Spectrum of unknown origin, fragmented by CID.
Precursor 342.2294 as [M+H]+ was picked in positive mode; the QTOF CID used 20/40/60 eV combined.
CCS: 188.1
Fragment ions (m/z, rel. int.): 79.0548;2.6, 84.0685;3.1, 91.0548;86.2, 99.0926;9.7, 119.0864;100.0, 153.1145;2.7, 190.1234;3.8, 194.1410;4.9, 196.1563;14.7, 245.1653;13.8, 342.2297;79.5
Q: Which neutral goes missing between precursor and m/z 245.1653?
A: C4H7N3
Q: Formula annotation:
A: C19H27N5O
Q: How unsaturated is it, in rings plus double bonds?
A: 9
Q: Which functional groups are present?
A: amide; tertiary amine; benzene ring; piperazine
Q: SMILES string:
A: CCc1nc(CN2CCN(C(=O)C(C)(C)c3ccccc3)CC2)n[nH]1
